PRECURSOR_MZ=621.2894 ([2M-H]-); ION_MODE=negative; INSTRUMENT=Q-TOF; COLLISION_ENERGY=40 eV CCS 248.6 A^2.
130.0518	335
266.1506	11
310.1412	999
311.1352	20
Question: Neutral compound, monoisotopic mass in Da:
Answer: 311.1481
Question: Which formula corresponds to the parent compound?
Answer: C14H21N3O5
Question: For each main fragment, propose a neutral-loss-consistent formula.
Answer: 310.1412 C14H20N3O5-, 130.0518 C5H8NO3-
Question: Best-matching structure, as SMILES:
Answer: CC(C)(C)c1noc(CCC(=O)N2CCOC(C(=O)O)C2)n1
